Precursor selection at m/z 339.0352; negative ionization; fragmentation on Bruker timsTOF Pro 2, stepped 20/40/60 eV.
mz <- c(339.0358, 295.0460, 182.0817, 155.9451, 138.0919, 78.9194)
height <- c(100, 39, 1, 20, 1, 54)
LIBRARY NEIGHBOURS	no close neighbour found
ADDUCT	[M-H]-
NEUTRAL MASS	340.0423
FORMULA	C14H17BrN2O3
FRAGMENTS	295.0460 C13H16BrN2O-, 155.9451 C5H3BrN-, 78.9194 Br-
GROUPS	carboxylic acid, amide, pyridine, piperidine, aryl bromide
SMILES	O=C(O)CCC1CCCCN1C(=O)c1cncc(Br)c1
